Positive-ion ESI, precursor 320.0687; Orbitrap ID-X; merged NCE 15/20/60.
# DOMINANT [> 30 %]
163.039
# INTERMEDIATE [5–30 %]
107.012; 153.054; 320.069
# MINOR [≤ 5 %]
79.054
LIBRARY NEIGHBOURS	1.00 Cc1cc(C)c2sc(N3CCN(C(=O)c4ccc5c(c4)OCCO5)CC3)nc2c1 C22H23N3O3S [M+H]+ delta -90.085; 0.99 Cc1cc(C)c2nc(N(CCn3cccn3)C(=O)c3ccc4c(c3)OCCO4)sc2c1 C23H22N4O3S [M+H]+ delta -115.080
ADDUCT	[M+H]+
CANDIDATE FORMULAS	C8H16Cl2FN5O3 (0.0 ppm), C16H14ClNO4 (+0.9 ppm), C12H15F2N3OS2 (-3.3 ppm), C10H9N9O2S (+4.5 ppm), C11H14ClF4NO3 (+5.0 ppm); 32 CHNOPSFCl formulas within 5 ppm
FORMULA	C16H14ClNO4
FRAGMENTS	163.039 C9H7O3+; 107.012 C6H3O2+; 79.054 C6H7+
SMILES	COc1ccc(Cl)cc1NC(=O)c1ccc2c(c1)OCCO2
